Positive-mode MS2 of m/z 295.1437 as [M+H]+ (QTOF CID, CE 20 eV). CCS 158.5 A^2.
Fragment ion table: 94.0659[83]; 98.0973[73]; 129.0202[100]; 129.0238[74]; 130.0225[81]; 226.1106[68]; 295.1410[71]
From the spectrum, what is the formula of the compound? C13H19ClN6
Which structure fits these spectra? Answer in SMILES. Cn1ncc(Cl)c1CN1CCC(Cn2ccnn2)CC1
